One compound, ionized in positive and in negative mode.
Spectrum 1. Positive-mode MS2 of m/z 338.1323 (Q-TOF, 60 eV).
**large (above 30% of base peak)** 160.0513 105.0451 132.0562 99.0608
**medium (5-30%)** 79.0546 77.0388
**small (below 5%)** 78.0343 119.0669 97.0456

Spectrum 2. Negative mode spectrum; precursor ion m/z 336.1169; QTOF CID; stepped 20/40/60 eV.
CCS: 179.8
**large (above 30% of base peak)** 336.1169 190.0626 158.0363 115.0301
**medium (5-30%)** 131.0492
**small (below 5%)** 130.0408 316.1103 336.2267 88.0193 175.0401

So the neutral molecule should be 337.1250 from 338.1323 as [M+H]+; 337.1242 from 336.1169 as [M-H]-.
Composition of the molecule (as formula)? C16H17F2N3O3
Q: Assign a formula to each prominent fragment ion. from the [M+H]+ precursor, 132.0562 C7H6N3+; 99.0608 C6H8F+; 79.0546 C6H7+; 78.0343 C5H4N+; 77.0388 C6H5+
Suggested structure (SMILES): COC(=O)c1cccc2[nH]c(NC(=O)C3CCC(F)(F)CC3)nc12
